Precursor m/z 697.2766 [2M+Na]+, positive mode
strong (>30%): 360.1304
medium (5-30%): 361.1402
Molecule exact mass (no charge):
337.1426
Based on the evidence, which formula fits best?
C19H19N3O3
Which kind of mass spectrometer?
Bruker timsTOF Pro 2
Which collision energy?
40 eV
CCS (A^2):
264.3
